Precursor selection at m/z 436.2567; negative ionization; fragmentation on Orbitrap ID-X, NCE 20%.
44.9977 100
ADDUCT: [M+HCOO]-
CANDIDATE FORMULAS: C20H33N5O3 (+0.4 ppm), C18H35F2N5S (+1.0 ppm), C20H36ClF2N3 (+4.9 ppm); 11 CHNOPSFCl formulas within 5 ppm
FORMULA: C20H33N5O3
GROUPS: lactam; methoxy; urea; pyrazole
SMILES: CCC1(C)CN(C(=O)NCC2CC(=O)N(CCOC)C2c2cnn(C)c2C)C1
